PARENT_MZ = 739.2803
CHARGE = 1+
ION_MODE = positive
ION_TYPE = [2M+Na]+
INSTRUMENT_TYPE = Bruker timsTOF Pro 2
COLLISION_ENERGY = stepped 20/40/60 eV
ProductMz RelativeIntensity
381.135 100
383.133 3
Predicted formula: C20H23ClN2O2.
